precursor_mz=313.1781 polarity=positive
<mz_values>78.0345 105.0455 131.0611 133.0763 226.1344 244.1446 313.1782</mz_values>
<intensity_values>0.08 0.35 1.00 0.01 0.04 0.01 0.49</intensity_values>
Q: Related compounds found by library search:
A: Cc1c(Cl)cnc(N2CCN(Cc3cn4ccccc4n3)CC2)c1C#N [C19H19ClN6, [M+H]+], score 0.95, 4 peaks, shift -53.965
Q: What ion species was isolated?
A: [M+H]+
Q: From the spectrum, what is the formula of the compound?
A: C16H20N6O
Q: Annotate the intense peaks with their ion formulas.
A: 131.0611 C8H7N2+, 105.0455 C6H5N2+, 78.0345 C5H4N+
Q: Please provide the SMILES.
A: OC1(Cn2ccnn2)CCCN(Cc2cn3ccccc3n2)C1
Q: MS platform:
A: Bruker timsTOF Pro 2
Q: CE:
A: 20/40/60 eV combined
Q: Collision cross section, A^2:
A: 168.6
